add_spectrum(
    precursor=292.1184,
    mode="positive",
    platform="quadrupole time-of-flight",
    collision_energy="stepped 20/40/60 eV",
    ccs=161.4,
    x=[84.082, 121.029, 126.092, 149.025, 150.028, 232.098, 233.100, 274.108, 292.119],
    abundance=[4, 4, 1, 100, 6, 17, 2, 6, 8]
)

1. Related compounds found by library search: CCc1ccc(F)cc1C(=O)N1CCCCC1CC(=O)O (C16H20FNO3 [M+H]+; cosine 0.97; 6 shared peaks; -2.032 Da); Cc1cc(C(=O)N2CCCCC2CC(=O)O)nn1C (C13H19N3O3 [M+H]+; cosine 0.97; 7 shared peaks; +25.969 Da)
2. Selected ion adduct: [M+H]+
3. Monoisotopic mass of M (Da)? 291.1107
4. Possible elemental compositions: C15H17NO5 (+1.5 ppm), C16H13N5O (-3.0 ppm), C10H18ClN5O3 (+4.5 ppm), C9H18N5O4P (+5.1 ppm); 26 CHNOPSFCl formulas within 10 ppm
5. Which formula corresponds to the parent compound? C15H17NO5
6. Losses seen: H2O (water) to 274.108; C2H4O2 (acetic acid) to 232.098
7. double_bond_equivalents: 8
8. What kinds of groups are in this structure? carboxylic acid; amide; benzene ring; piperidine
9. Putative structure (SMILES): O=C(O)CC1CCCCN1C(=O)c1cccc2c1OCO2
